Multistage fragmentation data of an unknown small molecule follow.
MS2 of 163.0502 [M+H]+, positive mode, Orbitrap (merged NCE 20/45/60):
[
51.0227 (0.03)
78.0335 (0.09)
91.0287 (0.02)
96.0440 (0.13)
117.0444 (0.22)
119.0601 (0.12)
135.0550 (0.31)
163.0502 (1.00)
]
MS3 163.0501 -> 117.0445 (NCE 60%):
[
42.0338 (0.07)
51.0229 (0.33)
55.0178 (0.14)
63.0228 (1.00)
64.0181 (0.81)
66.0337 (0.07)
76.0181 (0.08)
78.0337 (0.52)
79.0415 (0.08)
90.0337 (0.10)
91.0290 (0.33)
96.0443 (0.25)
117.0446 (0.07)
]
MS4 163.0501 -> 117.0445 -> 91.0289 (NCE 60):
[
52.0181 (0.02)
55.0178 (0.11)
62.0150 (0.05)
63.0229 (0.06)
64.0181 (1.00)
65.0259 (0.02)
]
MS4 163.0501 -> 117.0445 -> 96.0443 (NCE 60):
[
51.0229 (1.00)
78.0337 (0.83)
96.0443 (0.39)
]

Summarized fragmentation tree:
C8H7N2O2+ -(CH2O2)-> C7H5N2+ -(C2H2)-> C5H3N2+
{"formula": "C8H6N2O2", "smiles": "O=C(O)c1ccc2nccn2c1"}
